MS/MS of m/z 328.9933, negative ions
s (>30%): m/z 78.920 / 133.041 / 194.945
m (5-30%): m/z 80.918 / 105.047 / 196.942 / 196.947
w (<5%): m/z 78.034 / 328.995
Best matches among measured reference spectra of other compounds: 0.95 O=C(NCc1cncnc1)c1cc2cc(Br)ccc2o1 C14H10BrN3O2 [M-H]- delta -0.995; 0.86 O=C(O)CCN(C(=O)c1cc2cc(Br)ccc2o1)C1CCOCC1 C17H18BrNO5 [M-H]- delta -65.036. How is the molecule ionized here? [M-H]-. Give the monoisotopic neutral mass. 330.0004. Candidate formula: C15H11BrN2O2. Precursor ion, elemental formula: C15H10BrN2O2-. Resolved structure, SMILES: O=C(NCc1ccncc1)c1cc2cc(Br)ccc2o1. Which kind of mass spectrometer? Bruker timsTOF Pro 2. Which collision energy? 20/40/60 eV combined. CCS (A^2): 172.3.
